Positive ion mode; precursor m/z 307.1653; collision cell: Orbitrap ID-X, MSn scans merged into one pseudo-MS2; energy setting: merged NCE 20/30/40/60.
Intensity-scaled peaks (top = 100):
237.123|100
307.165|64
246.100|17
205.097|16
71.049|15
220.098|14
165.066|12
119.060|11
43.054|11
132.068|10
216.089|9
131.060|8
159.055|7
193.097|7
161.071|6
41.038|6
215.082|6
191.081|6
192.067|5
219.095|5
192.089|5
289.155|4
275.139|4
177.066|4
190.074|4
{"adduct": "[M+H]+", "candidate_formulas": "C16H22N2O4 (+0.2 ppm), C9H22N8O2S (-2.0 ppm), C17H18N6 (-4.2 ppm), C17H23FN2S (+4.7 ppm), C19H21F3 (-4.9 ppm); 12 CHNOPSFCl formulas within 5 ppm", "formula": "C16H22N2O4", "fragments": "246.100 C13H14N2O3+, 237.123 C12H17N2O3+, 205.097 C11H13N2O2+", "groups": "ester, amide, methoxy, aniline nitrogen, benzene ring, morpholine", "smiles": "CCCC(=O)Nc1cc(C(=O)OC)ccc1N1CCOCC1"}
